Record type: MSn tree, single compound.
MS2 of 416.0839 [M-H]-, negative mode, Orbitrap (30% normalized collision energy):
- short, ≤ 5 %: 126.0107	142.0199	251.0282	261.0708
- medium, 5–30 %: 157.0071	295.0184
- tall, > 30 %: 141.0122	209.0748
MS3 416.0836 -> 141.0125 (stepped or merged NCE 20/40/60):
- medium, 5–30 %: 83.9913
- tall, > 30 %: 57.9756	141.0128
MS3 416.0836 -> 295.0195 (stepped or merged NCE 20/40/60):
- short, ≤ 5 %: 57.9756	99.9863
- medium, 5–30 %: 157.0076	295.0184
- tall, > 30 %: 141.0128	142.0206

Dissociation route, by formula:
C20H19ClN3O3S- -(C15H14ClNO2)-> C5H5N2OS-
Q: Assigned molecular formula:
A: C20H20ClN3O3S
Q: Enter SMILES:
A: CNC(=S)N(Cc1ccc(OC)cc1)C1CC(=O)N(c2ccc(Cl)cc2)C1=O
